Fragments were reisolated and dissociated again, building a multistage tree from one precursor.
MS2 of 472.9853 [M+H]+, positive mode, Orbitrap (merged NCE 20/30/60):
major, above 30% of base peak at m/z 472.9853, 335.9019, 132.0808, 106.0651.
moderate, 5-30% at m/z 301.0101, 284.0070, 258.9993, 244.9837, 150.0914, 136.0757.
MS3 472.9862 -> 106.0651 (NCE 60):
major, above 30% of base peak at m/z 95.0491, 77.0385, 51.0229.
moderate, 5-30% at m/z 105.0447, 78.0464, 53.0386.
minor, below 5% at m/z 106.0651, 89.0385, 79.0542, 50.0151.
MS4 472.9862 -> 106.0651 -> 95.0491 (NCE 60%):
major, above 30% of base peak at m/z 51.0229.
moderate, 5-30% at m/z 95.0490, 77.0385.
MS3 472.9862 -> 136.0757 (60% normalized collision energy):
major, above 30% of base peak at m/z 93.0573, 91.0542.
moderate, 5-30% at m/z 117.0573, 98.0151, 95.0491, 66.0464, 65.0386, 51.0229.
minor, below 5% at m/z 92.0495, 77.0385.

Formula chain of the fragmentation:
C21H19Br2N2O+ -(C14H11Br2NO)-> C7H8N+
C21H19Br2N2O+ -(C13H9Br2N)-> C8H10NO+
Q: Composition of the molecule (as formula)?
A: C21H18Br2N2O
Q: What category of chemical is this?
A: Biphenyls and derivatives
Q: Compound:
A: P7C3
Q: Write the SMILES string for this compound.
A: c12ccc(Br)cc1c1cc(Br)ccc1n2CC(O)CNc1ccccc1
